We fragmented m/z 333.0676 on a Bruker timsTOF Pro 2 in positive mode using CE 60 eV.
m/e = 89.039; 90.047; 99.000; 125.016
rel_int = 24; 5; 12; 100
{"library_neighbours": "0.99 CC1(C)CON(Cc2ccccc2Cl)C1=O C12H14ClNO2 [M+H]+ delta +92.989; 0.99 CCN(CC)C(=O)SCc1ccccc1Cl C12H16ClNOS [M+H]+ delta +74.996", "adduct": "[M+H]+", "neutral_mass": "332.0598", "formula": "C13H17ClN2O4S", "diagnostic_ions": "125.016 = chlorobenzyl", "smiles": "O=S(=O)(c1cc(Cl)ccc1C)N1CC(OC)CC1C(N)=O"}
